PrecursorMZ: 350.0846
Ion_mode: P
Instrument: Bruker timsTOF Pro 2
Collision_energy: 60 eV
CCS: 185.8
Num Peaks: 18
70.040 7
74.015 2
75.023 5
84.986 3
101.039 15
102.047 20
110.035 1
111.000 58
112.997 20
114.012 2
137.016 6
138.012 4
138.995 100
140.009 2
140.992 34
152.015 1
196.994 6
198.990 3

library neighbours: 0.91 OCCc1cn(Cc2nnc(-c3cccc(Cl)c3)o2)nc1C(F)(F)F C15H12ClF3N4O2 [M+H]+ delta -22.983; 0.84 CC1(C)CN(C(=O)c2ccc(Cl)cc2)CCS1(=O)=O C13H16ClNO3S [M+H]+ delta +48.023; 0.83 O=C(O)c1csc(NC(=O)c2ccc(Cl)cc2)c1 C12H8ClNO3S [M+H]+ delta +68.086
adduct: [M+H]+
candidate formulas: C10H19ClF2N3O4P (+1.0 ppm), C13H15N7OS2 (-1.8 ppm), C15H16ClN5OS (+2.6 ppm), C10H16N5O7P (-4.0 ppm); 99 CHNOPSFCl formulas within 10 ppm
formula: C15H16ClN5OS
smiles: CC(C)(C)n1cnnc1SCc1nnc(-c2cccc(Cl)c2)o1
